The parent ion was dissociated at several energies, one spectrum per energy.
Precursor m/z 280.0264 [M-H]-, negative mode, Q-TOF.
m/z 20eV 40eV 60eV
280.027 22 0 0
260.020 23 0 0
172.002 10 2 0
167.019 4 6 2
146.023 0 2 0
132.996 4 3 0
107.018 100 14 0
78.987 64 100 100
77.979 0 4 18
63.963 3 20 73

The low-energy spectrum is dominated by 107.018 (C3H7O2S-), the high-energy spectrum by 78.987 (CH3O2S-).
formula	C10H10F3NO3S
smiles	CCS(=O)(=O)CC(=O)Nc1ccc(F)c(F)c1F
